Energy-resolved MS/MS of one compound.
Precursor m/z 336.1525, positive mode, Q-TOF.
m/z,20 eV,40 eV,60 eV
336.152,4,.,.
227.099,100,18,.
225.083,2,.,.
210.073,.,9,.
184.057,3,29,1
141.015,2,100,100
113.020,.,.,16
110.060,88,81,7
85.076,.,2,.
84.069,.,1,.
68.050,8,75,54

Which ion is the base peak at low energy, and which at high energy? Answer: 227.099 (C11H13F2N2O+) and 141.015 (C7H3F2O+), respectively.
{"adduct": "[M+H]+", "fragments": "227.099 C11H13F2N2O+; 184.057 C9H8F2NO+; 141.015 C7H3F2O+; 113.020 C6H3F2+; 110.060 C6H8NO+; 68.050 C4H6N+", "formula": "C17H19F2N3O2", "smiles": "Fc1cccc(F)c1C(=O)N1CCN(Cc2c(C)noc2C)CC1"}
